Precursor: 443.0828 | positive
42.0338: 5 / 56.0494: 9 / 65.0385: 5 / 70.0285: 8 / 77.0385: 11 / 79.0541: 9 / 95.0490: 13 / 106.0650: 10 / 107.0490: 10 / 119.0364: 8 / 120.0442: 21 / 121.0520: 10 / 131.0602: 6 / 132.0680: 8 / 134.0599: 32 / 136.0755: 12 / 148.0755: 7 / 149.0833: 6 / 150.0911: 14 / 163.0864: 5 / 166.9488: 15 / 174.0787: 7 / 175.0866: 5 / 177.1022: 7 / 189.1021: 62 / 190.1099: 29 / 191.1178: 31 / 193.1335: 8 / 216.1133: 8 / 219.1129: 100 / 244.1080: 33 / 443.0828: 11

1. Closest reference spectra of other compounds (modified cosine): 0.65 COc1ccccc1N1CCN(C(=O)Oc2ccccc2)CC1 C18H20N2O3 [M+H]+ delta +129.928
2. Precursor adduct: [M+H]+
3. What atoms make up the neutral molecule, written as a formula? C19H19BrN6O2
4. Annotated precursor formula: C19H20BrN6O2+
5. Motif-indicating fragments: 77.0385 = phenyl
6. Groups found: amide; methoxy; aniline nitrogen; benzene ring; piperazine; aryl bromide
7. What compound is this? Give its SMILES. COc1ccccc1N1CCN(C(=O)c2nnn(-c3ccc(Br)cc3)n2)CC1
8. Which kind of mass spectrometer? Orbitrap ID-X, MSn scans merged into one pseudo-MS2
9. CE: stepped or merged NCE 20/30/40/60
